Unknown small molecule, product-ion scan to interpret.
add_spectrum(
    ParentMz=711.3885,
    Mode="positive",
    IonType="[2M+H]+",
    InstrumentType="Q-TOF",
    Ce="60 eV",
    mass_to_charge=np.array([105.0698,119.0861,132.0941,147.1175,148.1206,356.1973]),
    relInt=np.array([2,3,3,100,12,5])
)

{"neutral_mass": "355.1896", "fragments": "356.1973 C20H26N3O3+, 147.1175 C11H15+, 132.0941 C10H12+", "formula": "C20H25N3O3", "rdbe": "10", "groups": "methoxy, carbamate, benzene ring", "name": "methyl 2-[(4-tert-butylphenyl)methyl]-3-oxo-2H,3H,5H,6H,7H,8H-pyrido[4,3-c]pyridazine-6-carboxylate", "smiles": "COC(=O)N1CCc2nn(Cc3ccc(C(C)(C)C)cc3)c(=O)cc2C1"}
